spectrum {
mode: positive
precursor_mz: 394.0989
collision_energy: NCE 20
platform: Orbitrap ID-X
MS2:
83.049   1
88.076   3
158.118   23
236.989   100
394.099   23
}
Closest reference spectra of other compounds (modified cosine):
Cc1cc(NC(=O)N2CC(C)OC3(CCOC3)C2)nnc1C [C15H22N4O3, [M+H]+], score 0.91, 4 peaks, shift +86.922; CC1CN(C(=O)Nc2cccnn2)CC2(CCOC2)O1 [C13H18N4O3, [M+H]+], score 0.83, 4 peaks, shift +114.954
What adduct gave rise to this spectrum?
[M+H]+
Provide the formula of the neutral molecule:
C18H20ClN3O3S
Detected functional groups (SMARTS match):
urea; pyridine; morpholine; thiophene; aryl chloride
Putative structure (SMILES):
c1(-c2ccc(Cl)s2)ncccc1NC(=O)N1CC(C)OC2(CCOC2)C1
